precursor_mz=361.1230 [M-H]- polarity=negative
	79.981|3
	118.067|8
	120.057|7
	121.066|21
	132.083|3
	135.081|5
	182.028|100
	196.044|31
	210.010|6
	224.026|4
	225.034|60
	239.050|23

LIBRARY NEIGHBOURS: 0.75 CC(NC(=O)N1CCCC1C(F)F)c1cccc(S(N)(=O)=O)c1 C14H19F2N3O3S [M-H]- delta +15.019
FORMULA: C18H22N2O4S
FRAGMENTS: 225.034 C9H9N2O3S-, 196.044 C9H10NO2S-, 182.028 C8H8NO2S-
SMILES: COc1cc(CC(=O)NC(C)c2cccc(S(N)(=O)=O)c2)ccc1C
INSTRUMENT: Bruker timsTOF Pro 2
COLLISION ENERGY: 40 eV
CCS: 185.1
